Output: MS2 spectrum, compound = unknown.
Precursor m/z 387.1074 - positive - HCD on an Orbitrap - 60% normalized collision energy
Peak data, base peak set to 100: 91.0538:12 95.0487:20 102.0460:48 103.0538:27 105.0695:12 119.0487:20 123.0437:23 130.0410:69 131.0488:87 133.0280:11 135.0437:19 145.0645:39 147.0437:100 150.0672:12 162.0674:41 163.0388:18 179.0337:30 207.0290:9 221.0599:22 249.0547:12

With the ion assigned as [M+H]+, the free molecule has mass 387.1074 - 1.0073 = 386.1001.
Candidates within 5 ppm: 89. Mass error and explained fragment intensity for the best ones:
C20H18O8 -0.1 ppm, 100%
C18H20F2O5S +0.4 ppm, 98%
C14H19FN6O2S2 +1.6 ppm, 100%
C13H18N6O6S -1.9 ppm, 100%
C15H19ClN4O6 +2.1 ppm, 97%
Candidate C20H18O8 preferred (-0.1 ppm, RDBE 12); candidates such as C13H18N6O6S achieve the same coverage only with more heteroatom kinds.
The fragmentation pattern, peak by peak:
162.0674 C10H10O2+, loss of C10H9O6
147.0437 C9H7O2+, loss of C11H12O6
131.0488 C9H7O+, loss of C11H12O7
130.0410 C9H6O+, loss of C11H13O7
102.0460 C8H6+, loss of C12H13O8
Chemical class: Lignans, neolignans and related compounds > Coumarinolignans
What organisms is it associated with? Hibiscus taiwanensis, Brucea javanica and 10 more
Top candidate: Cleomiscosin A, C20H18O8, SMILES COc1cc(C2Oc3c(OC)cc4ccc(=O)oc4c3OC2CO)ccc1O
